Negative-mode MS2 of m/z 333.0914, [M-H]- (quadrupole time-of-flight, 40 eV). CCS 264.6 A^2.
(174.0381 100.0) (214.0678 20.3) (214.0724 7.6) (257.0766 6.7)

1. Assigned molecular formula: C16H18N2O4S
2. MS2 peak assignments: 257.0766 C14H13N2OS-, 174.0381 C10H8NS-
3. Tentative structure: COCC(C)(NC(=O)c1csc(-c2ccccc2C)n1)C(=O)O
